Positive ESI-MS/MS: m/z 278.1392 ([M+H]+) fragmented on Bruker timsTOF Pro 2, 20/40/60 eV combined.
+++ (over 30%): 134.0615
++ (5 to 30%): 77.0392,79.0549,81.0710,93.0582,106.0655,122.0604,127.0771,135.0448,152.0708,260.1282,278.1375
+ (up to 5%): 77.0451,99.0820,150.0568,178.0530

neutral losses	H2O (water) to 260.1282
formula	C15H19NO4
rdbe	7
smiles	c1cc(NC(=O)C2CCOC(C)C2)cc(C)c1C(=O)O
